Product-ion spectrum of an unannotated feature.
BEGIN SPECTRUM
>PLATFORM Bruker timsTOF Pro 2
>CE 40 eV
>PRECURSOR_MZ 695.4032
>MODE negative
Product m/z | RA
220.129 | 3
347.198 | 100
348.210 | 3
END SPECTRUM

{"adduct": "[2M-H]-", "formula": "C19H28N2O4", "smiles": "CN(CC(=O)O)CC1CN(C(=O)c2ccccc2C(C)(C)C)CCO1"}
